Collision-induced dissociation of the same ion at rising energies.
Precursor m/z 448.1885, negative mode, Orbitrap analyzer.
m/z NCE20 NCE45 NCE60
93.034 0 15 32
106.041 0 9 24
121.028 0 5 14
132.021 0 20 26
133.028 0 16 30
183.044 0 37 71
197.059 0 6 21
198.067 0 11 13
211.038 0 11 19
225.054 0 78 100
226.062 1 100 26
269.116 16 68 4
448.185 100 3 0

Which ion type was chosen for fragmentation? [M-H]-. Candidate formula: C25H27N3O5. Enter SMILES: CCCOc1ccc(C(O)=C2C(=O)C(=O)N(CCCn3ccnc3)C2c2ccc(C)o2)cc1.
